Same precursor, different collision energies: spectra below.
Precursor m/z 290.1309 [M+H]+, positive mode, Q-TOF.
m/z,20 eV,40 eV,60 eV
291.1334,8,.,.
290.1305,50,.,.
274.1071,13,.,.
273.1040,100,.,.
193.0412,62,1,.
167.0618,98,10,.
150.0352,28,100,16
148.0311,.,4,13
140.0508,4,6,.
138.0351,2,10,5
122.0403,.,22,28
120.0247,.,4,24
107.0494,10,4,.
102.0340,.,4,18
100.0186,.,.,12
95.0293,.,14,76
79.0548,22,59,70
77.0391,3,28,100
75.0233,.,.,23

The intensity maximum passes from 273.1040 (C15H14FN2O2+) at low energy to 77.0391 (C6H5+) at high energy.
FRAGMENTS	273.1040 C15H14FN2O2+, 193.0412 C9H6FN2O2+, 167.0618 C8H8FN2O+, 150.0352 C8H5FNO+, 122.0403 C7H5FN+, 120.0247 C7H3FN+, 107.0494 C7H7O+, 102.0340 C7H4N+
FORMULA	C15H16FN3O2
SMILES	NC1CC(C(=O)NCc2noc3ccc(F)cc23)C2CC12
